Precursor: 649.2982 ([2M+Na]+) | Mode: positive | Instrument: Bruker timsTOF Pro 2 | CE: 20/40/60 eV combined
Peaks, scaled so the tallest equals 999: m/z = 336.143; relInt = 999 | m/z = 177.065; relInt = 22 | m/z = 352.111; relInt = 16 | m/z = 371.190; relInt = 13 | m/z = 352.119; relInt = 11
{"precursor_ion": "C32H38N10NaO4+", "formula": "C16H19N5O2", "rdbe": "10", "groups": "amide, benzene ring, pyrrolidine", "smiles": "Cc1ccc(-n2nnc(C(=O)N3CCCC3C(N)=O)c2C)cc1"}
